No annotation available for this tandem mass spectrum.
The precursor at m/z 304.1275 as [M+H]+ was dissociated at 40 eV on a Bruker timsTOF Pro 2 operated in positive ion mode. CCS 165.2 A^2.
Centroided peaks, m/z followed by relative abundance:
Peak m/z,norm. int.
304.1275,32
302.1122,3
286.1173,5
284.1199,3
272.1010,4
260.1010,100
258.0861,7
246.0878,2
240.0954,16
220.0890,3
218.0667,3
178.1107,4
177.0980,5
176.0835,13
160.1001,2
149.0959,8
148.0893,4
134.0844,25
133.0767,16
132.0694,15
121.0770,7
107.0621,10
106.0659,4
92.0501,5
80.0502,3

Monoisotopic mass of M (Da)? 303.1195
Give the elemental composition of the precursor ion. C13H17F3N3O2+
Propose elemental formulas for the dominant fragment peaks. 286.1173 C13H15F3N3O+, 284.1199 C13H16F2N3O2+, 272.1010 C12H13F3N3O+, 260.1010 C11H13F3N3O+, 258.0861 C11H11F3N3O+, 134.0844 C8H10N2+
Fragment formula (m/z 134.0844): C8H10N2+
Neutral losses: H2O (water) to 286.1173; FH (hydrogen fluoride) to 284.1199
Q: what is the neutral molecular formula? C13H16F3N3O2
Double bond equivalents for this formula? 6
What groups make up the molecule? amide, aniline nitrogen, pyridine, morpholine, trifluoromethyl
Which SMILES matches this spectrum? O=C(CC(F)(F)F)NCc1ccnc(N2CCOCC2)c1
Annotated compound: 3,3,3-trifluoro-N-{[2-(morpholin-4-yl)pyridin-4-yl]methyl}propanamide
